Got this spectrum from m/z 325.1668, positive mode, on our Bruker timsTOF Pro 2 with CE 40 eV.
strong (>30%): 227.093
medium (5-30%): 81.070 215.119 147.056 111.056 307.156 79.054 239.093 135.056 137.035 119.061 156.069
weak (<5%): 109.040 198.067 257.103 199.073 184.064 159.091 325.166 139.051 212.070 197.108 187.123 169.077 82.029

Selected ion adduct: [M+H]+. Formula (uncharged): C18H20N4O2. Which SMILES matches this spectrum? COc1ccc(C(=O)Nc2ccccc2N2CC3CCC2C3)nn1.
